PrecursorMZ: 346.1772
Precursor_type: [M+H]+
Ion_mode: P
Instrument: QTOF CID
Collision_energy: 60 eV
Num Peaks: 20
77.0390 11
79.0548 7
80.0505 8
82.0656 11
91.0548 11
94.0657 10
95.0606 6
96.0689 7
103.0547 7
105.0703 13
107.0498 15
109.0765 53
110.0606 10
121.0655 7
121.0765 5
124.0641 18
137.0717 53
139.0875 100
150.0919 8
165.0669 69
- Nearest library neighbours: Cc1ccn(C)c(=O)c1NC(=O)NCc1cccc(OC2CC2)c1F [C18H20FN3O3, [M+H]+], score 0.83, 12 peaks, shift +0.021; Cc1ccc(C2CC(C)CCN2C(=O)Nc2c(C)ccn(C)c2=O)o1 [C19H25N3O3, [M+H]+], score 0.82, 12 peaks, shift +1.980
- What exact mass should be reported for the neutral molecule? 345.1689
- Which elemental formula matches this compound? C18H23N3O4
- Annotate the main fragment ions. 165.0669 C8H9N2O2+; 139.0875 C7H11N2O+; 137.0717 C7H9N2O+; 124.0641 C6H8N2O+; 109.0765 C6H9N2+; 107.0498 C7H7O+; 105.0703 C8H9+; 91.0548 C7H7+
- Ring/double-bond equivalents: 9
- What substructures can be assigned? methoxy, urea, pyridine, pyrrolidine, furan
- Deduced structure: COCc1ccc(C2CCCN2C(=O)Nc2c(C)ccn(C)c2=O)o1
- Putative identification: N-(1,4-dimethyl-2-oxo-1,2-dihydropyridin-3-yl)-2-[5-(methoxymethyl)furan-2-yl]pyrrolidine-1-carboxamide
